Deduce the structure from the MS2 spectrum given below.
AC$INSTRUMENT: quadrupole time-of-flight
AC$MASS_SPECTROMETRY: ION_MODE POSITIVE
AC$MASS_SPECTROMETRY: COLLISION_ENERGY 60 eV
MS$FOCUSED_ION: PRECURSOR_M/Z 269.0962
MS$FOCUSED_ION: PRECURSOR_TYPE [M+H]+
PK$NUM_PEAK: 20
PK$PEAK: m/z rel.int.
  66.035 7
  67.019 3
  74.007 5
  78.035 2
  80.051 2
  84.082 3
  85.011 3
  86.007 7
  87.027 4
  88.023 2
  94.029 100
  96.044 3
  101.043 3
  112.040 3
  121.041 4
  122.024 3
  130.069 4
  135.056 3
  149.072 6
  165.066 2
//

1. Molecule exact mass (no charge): 268.0882
2. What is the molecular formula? C12H16N2O3S
3. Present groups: amide; phenol; pyridine
4. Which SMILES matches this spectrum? CC1CN(C(=O)c2ncccc2O)CCS(=O)C1
